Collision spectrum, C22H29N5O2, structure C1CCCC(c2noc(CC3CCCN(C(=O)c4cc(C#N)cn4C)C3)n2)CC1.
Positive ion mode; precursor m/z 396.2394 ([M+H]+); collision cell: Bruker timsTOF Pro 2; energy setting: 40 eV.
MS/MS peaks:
78.0350 (3%) = C5H4N+; 95.0865 (2%) = C7H11+; 105.0454 (5%) = C6H5N2+; 122.0972 (3%); 126.0925 (5%) = C7H12NO+; 133.0403 (100%) = C7H5N2O+; 139.1236 (57%) = C8H15N2+; 165.1035 (18%) = C9H13N2O+; 169.0984 (4%); 194.0930 (2%) = C9H12N3O2+; 258.1242 (3%) = C14H16N3O2+; 290.1873 (19%) = C16H24N3O2+
